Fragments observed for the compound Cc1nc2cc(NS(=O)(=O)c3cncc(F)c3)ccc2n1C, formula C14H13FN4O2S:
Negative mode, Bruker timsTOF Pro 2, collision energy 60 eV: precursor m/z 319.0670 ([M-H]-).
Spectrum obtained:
BEGIN PEAKS
76.0194(5.7) C5H2N-
96.0255(95.6) C5H3FN-
112.0209(3.7)
145.0648(100.0)
159.9878(9.5) C5H3FNO2S-
218.0598(5.5)
219.0671(3.1)
224.0505(17.5) C9H10N3O2S-
238.0662(18.1)
239.0741(22.9)
END PEAKS
Collision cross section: 174.2
